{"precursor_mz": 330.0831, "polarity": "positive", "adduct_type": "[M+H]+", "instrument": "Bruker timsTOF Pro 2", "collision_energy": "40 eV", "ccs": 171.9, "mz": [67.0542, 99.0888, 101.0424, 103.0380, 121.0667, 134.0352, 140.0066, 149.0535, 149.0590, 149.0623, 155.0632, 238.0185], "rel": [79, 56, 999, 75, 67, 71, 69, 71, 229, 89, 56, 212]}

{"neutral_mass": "329.0756", "candidate_formulas": "C10H16FNO10 (0.0 ppm), C14H19NO4S2 (+0.8 ppm), C10H15F3N3O4P (+1.8 ppm), C7H16F5N5S2 (-2.8 ppm), C14H14ClF2N3O2 (+4.7 ppm); 69 CHNOPSFCl formulas within 10 ppm", "formula": "C14H19NO4S2", "fragments": "238.0185 C10H8NO4S+; 149.0590 C9H9O2+; 101.0424 C5H9S+", "rdbe": "6", "smiles": "COC(=O)c1cccc(S(=O)(=O)NC2CCSCC2)c1C"}
